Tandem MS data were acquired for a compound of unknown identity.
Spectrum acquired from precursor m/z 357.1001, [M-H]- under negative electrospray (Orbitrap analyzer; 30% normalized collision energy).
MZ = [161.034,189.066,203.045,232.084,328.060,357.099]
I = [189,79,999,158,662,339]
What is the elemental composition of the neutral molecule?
C19H19ClN2O3
Proposed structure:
CCOc1ccc2c(c1)C(NC(C)=O)C(=O)N2Cc1cccc(Cl)c1
